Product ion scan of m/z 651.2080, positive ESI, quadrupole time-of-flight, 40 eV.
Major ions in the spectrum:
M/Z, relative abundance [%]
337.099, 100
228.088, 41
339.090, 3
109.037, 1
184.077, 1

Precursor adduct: [2M+Na]+. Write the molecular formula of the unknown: C17H18N2O2S. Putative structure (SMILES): CC(NC(=O)C(Sc1ccccc1)c1ccccc1)C(N)=O.
